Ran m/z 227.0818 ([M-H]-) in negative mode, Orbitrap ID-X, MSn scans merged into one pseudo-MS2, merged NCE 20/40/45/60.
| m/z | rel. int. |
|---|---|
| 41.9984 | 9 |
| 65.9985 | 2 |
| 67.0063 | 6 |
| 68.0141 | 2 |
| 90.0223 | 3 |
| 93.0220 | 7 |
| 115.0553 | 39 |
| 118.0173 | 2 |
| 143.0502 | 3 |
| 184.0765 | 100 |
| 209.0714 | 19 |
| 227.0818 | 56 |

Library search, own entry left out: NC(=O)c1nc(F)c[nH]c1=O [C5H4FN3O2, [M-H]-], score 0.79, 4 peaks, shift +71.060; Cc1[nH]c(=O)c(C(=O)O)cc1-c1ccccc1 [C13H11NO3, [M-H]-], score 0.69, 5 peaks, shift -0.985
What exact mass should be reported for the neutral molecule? 228.0899
Candidate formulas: C6H9FN8O (+3.2 ppm), C13H12N2O2 (-3.5 ppm), C5H14ClFN6O (-4.8 ppm); 6 CHNOPSFCl formulas within 5 ppm
Give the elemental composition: C13H12N2O2
Precursor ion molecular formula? C13H11N2O2-
Label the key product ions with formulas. 209.0714 C13H9N2O-, 184.0765 C12H10NO-, 93.0220 C5H3NO-, 41.9984 CNO-
Diagnostic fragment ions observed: 41.9984 = cyanate
Class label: Organoheterocyclic compounds > Pyridines and derivatives > Pyridinecarboxylic acids and derivatives
NP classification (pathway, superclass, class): Alkaloids / Nicotinic acid alkaloids / Pyridine alkaloids
Common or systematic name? Aspernigrin A
What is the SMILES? NC(=O)c1c[nH]c(Cc2ccccc2)cc1=O
Name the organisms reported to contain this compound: Aspergillus niger
